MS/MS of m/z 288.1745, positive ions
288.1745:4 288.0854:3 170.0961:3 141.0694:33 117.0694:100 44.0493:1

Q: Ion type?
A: [M+H]+
Q: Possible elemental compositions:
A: C21H21N (-0.6 ppm), C11H19F2N7 (+0.8 ppm), C13H25N3O2S (+1.7 ppm), C8H20F3N7O (-3.2 ppm), C18H22FNO (-4.6 ppm); 6 CHNOPSFCl formulas within 5 ppm
Q: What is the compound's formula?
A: C21H21N
Q: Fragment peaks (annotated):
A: 141.0694 C11H9+, 117.0694 C9H9+
Q: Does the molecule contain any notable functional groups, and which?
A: tertiary amine; benzene ring
Q: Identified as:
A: Naftifine
Q: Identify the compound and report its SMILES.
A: CN(CC=Cc1ccccc1)Cc1cccc2ccccc12
Q: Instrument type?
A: Orbitrap ID-X
Q: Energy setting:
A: NCE 20%
